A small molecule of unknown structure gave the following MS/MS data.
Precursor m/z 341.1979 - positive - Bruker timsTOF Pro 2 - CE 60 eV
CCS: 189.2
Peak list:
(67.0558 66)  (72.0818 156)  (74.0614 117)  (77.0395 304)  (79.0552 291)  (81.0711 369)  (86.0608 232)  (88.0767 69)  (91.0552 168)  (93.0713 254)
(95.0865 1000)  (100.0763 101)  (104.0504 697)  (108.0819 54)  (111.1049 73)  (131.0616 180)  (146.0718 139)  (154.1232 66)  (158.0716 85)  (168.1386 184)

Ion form [M+H]+; neutral M computed as 341.1979 - 1.0073 = 340.1906.
Against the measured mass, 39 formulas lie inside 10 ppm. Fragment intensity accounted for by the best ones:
C16H25FN4O3 -1.3 ppm, 98%
C19H24N4O2 +2.1 ppm, 100%
C17H29N2O3P -2.8 ppm, 100%
C12H21FN10O +6.6 ppm, 100%
C16H28N4O2S -7.9 ppm, 98%
Parsimony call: C19H24N4O2 (+2.1 ppm, RDBE 10) beats C17H29N2O3P, which covers the fragments equally but needs more heteroatom kinds.
Explaining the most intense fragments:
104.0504 C7H6N+, loss of C12H19N3O2
95.0865 C7H11+, loss of C12H14N4O2
81.0711 C6H9+, loss of C13H16N4O2
79.0552 C6H7+, loss of C13H18N4O2
77.0395 C6H5+, loss of C13H20N4O2; phenyl
Possible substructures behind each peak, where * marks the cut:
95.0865 *CC1(C*)CCCC1
79.0552 *c1ccccc1
77.0395 *c1ccccc1
Taken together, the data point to O=C(Cn1cnc(-c2ccccc2)n1)N1CCOCC2(CCCC2)C1 (C19H24N4O2).
